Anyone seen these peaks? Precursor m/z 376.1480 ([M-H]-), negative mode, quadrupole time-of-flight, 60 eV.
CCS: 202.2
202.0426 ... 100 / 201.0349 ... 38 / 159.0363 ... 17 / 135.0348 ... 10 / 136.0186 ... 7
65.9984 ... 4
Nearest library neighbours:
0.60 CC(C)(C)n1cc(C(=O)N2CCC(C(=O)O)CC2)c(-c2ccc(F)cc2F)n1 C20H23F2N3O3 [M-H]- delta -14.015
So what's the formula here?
C19H21F2N3O3
Structure, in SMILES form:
CC(C)(C)n1cc(C(=O)N2CCC(C(=O)O)C2)c(-c2ccc(F)cc2F)n1
Which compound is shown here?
1-[1-tert-butyl-3-(2,4-difluorophenyl)-1H-pyrazole-4-carbonyl]pyrrolidine-3-carboxylic acid
